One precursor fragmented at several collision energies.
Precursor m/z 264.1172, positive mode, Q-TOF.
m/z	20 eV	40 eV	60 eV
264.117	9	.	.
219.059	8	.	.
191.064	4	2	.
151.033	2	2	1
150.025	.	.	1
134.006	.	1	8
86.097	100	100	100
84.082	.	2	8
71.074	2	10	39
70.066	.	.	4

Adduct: [M+H]+
Fragments: 86.097 C5H12N+; 71.074 C4H9N+
Formula: C13H17N3OS
Smiles: CCC(C(=O)Nc1nccc2sccc12)N(C)C
Name: 2-(dimethylamino)-N-{thieno[3,2-c]pyridin-4-yl}butanamide
